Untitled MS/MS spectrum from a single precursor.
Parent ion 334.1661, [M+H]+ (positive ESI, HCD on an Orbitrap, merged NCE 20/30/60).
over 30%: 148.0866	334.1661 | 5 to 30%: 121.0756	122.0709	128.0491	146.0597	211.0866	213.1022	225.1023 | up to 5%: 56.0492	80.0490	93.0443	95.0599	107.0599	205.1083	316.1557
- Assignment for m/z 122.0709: C6H8N3+
- Which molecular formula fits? C19H19N5O
- SMILES: Cc1ccc(N2CC(N(C)C(=O)c3nccc4ccccc34)C2)nn1
- Putative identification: N-methyl-N-[1-(6-methylpyridazin-3-yl)azetidin-3-yl]isoquinoline-1-carboxamide
